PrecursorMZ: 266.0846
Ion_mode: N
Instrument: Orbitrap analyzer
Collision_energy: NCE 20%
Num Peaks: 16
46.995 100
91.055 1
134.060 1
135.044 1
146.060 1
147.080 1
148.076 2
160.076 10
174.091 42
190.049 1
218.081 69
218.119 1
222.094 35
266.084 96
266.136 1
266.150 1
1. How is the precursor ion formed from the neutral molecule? [M-H]-
2. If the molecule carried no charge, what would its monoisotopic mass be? 267.0929
3. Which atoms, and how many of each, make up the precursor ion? C13H16NO3S-
4. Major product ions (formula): 218.081 C12H12NO3-, 174.091 C11H12NO-, 46.995 CH3S-
5. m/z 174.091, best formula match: C11H12NO-
6. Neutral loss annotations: CH4S (methanethiol) to 218.081
7. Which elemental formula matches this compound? C13H17NO3S
8. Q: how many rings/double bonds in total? 6
9. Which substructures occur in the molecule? carboxylic acid; amide; thioether; benzene ring
10. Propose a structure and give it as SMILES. CSCCC(NC(=O)c1ccc(C)cc1)C(=O)O
11. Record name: methyl-N-(4-methylbenzoyl)homocysteine
